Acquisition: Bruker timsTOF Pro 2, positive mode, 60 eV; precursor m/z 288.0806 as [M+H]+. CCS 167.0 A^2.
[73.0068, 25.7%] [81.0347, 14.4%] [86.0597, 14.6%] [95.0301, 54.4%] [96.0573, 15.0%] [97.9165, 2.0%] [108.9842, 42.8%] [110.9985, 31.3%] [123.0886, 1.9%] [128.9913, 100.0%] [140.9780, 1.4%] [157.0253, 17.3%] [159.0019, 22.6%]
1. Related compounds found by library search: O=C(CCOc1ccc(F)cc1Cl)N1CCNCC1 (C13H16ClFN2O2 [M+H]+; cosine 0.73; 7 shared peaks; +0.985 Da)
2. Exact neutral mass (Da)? 287.0724
3. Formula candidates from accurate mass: C13H15ClFNO3 (+3.0 ppm), C19H10FNO (-4.6 ppm), C9H13F4N3OS (+6.2 ppm), C7H13F3N5O2P (-9.0 ppm), C8H13ClF3N5O (-9.6 ppm); 40 CHNOPSFCl formulas within 10 ppm
4. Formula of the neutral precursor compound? C13H15ClFNO3
5. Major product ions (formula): 128.9913 C6H3ClF+, 108.9842 C6H2Cl+, 95.0301 C6H4F+
6. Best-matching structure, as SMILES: CC1(CO)CN(C(=O)COc2ccc(F)c(Cl)c2)C1
